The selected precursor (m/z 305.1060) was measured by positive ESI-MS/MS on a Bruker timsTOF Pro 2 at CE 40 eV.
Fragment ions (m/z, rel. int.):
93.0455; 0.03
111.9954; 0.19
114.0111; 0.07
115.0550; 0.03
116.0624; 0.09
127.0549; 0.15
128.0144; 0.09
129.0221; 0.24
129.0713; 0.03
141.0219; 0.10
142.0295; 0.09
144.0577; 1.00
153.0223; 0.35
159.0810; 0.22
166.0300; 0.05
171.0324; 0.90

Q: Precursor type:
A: [M+H]+
Q: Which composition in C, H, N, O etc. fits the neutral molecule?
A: C16H17ClN2O2
Q: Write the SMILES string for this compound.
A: COc1cccc(C2CC(O)CN2c2ncccc2Cl)c1
